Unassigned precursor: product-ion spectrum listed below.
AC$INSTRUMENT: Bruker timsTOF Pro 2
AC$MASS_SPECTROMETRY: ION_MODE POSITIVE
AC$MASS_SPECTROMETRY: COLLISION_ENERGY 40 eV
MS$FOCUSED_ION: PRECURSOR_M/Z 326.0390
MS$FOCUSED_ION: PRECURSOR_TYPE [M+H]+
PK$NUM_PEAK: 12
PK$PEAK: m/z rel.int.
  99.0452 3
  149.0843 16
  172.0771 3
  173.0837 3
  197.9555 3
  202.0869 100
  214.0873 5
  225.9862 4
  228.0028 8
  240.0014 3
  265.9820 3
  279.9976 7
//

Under [M+H]+, neutral M equals 326.0390 - 1.0073 = 325.0317 Da.
Allowing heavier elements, C14H16BrNO3 fits at +1.1 ppm (RDBE 7).
Fragment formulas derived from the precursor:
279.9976 C12H11BrNO2+, loss of C2H6O
228.0028 C9H11BrNO+, loss of C5H6O2
225.9862 C9H9BrNO+, loss of C5H8O2
214.0873 C13H12NO2+, loss of CH5BrO
202.0869 C12H12NO2+, loss of C2H5BrO
197.9555 C7H5BrNO+, loss of C7H12O2
173.0837 C11H11NO+, loss of C3H6BrO2
172.0771 C11H10NO+, loss of C3H7BrO2
149.0843 C9H11NO+, loss of C5H6BrO2
Top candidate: 6-bromo-2-methyl-4-(oxolane-3-carbonyl)-3,4-dihydro-2H-1,4-benzoxazine, C14H16BrNO3, SMILES CC1CN(C(=O)C2CCOC2)c2cc(Br)ccc2O1
